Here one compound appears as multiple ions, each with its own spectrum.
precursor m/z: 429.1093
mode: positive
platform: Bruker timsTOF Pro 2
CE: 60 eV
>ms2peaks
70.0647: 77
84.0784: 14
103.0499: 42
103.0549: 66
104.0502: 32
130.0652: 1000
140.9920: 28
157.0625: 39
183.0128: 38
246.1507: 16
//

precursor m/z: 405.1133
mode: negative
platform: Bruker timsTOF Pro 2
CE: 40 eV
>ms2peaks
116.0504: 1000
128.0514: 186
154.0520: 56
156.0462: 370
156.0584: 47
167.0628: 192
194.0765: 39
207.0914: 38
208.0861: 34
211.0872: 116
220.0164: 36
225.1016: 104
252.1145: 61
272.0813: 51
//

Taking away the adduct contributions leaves 406.1201 from 429.1093 as [M+Na]+, 406.1206 from 405.1133 as [M-H]-.
1. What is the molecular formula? C22H19ClN4O2
2. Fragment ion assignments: from the [M-H]- precursor, 225.1016 C14H13N2O-, 211.0872 C13H11N2O-, 156.0462 C10H6NO-, 128.0514 C9H6N-, 116.0504 C8H6N-
3. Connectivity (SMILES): O=C(Cc1c[nH]c2ccccc12)N(Cc1nnc(-c2ccccc2Cl)o1)C1CC1
